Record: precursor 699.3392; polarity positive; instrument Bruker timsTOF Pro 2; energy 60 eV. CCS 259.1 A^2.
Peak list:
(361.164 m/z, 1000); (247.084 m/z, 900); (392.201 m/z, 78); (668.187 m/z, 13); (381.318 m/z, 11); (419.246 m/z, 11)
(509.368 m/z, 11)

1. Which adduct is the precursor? [2M+Na]+
2. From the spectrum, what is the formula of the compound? C19H22N4O2
3. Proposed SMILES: Cc1cccc(C(=O)Nc2ccccc2CN2CCCC2C(N)=O)n1
